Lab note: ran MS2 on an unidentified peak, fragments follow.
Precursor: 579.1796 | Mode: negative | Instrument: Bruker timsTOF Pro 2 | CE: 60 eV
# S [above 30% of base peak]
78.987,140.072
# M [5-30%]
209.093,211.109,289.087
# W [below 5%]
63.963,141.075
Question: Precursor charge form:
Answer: [2M-H]-
Question: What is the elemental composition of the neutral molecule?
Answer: C11H18N2O5S
Question: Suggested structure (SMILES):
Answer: C(C(=O)N1C2CCC1C(C(=O)O)C2)N(C)S(C)(=O)=O
Question: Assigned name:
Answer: 7-[2-(N-methylmethanesulfonamido)acetyl]-7-azabicyclo[2.2.1]heptane-2-carboxylic acid
